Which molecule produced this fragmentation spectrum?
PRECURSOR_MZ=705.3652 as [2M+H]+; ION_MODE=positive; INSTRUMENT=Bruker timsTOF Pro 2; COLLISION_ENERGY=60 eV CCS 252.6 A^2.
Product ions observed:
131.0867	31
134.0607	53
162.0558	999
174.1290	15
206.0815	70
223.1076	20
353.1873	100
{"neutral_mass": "352.1787", "precursor_ion": "C42H49N4O6+", "fragments": "353.1873 C21H25N2O3+; 206.0815 C11H12NO3+; 162.0558 C9H8NO2+; 134.0607 C8H8NO+; 131.0867 C10H11+", "formula": "C21H24N2O3", "rdbe": "11", "groups": "amide; benzene ring; morpholine", "smiles": "CC(=O)Nc1cccc(C(=O)N2CCOC(CCc3ccccc3)C2)c1"}
